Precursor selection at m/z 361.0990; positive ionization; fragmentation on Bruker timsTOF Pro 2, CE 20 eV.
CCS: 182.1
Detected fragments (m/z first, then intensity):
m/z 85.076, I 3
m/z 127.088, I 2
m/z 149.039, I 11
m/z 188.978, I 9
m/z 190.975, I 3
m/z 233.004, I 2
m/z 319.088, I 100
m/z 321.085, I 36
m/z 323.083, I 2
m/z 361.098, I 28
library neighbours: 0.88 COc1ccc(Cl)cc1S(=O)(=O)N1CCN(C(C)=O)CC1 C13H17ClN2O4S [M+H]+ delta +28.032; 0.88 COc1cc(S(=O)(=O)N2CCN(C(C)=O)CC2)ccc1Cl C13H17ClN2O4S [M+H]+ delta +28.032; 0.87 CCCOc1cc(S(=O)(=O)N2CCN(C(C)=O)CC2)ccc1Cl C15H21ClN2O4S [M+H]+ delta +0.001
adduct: [M+H]+
candidate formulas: C15H21ClN2O4S (+1.9 ppm), C18H20ClF3S (-2.5 ppm), C17H22Cl2O4 (+6.1 ppm), C16H11F3N6O (-8.1 ppm), C18H23Cl2FS (+9.9 ppm); 127 CHNOPSFCl formulas within 10 ppm
formula: C15H21ClN2O4S
fragments: 319.088 C13H20ClN2O3S+; 188.978 C7H6ClO2S+
neutral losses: C2H2O (ketene) to 319.088
smiles: C1CN(S(=O)(=O)c2cc(Cl)c(C)cc2OCC)CCN1C(C)=O
